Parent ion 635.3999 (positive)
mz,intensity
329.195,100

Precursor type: [2M+Na]+
Chemical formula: C16H26N4O2
Label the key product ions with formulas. 329.195 C16H26N4NaO2+
MS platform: Bruker timsTOF Pro 2
Collision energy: 40 eV
CCS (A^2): 251.9
